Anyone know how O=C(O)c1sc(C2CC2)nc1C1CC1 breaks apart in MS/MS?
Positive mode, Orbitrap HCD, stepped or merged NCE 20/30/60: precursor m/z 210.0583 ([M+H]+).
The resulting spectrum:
strong (>30%): 210.058
medium (5-30%): 44.979 53.038 65.038 68.979 85.010 97.010 140.053 164.053 182.027 192.048
weak (<5%): 125.005
